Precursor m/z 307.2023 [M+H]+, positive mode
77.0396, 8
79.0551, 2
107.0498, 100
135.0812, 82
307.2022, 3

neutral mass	306.1943
candidate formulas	C17H26N2O3 (+2.2 ppm), C17H26F4 (-6.7 ppm), C12H24F2N6O (-9.6 ppm); 14 CHNOPSFCl formulas within 10 ppm
formula	C17H26N2O3
fragments	135.0812 C9H11O+; 107.0498 C7H7O+; 77.0396 C6H5+
smiles	CCOc1ccc(CN2CCN(C(CC)C(=O)O)CC2)cc1
instrument	Bruker timsTOF Pro 2
collision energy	stepped 20/40/60 eV
ccs	179.3
